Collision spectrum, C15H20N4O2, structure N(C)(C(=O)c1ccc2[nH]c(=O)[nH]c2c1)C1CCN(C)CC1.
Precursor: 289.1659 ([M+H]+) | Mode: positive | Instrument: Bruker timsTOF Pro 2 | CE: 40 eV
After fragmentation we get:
70.065 : 5 C4H8N+; 98.097 : 33 C6H12N+; 105.045 : 7 C6H5N2+; 129.139 : 3 C7H17N2+; 133.040 : 38 C7H5N2O+; 161.035 : 100 C8H5N2O2+
